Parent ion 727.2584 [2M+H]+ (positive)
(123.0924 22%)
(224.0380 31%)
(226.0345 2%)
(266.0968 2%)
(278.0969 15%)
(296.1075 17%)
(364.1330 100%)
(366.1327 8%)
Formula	C17H21N3O4S
Fragments	224.0380 C10H10NO3S+, 123.0924 C7H11N2+
Smiles	NS(=O)(=O)c1cc(C(=O)N2CCN(C(=O)C3CC3)C2)cc2c1CCC2
Instrument	Bruker timsTOF Pro 2
Collision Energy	40 eV
Ccs	245.0
